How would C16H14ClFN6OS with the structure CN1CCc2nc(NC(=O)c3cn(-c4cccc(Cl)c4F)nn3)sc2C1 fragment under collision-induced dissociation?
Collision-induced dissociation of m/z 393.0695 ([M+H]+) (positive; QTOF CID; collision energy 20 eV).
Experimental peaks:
350.0283:999 322.0221:821 279.0162:191 280.0033:116 294.0271:64 153.0123:61 167.0281:42 393.0707:33 195.9968:27 304.9959:25 127.0329:24 281.0022:20
